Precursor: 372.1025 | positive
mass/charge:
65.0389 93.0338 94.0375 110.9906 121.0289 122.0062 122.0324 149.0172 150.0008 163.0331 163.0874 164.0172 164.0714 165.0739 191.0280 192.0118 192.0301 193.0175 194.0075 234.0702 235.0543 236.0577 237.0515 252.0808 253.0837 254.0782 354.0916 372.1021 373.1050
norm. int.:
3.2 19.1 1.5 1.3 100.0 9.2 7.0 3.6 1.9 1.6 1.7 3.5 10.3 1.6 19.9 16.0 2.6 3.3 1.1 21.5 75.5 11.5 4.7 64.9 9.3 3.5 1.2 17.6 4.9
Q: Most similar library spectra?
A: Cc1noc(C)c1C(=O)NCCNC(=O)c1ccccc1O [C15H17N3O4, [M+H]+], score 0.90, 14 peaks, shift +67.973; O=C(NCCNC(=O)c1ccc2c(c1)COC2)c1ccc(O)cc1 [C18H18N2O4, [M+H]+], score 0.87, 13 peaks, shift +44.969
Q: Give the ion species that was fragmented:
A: [M+H]+
Q: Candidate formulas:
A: C18H17N3O4S (+3.4 ppm), C20H18ClNO4 (+7.5 ppm), C24H12F3N (+8.2 ppm); 125 CHNOPSFCl formulas within 10 ppm
Q: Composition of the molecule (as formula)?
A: C18H17N3O4S
Q: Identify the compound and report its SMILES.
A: Cc1oc(-c2cccs2)nc1C(=O)NCCNC(=O)c1ccc(O)cc1
Q: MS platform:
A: Bruker timsTOF Pro 2
Q: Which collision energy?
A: stepped 20/40/60 eV
Q: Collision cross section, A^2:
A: 195.4
